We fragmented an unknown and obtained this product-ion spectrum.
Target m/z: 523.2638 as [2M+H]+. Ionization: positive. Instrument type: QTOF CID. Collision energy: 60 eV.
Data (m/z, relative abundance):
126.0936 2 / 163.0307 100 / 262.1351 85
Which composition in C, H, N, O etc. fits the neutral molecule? C14H16FN3O
Tentative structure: O=C(c1ccc2[nH]cnc2c1F)N1CCCCCC1
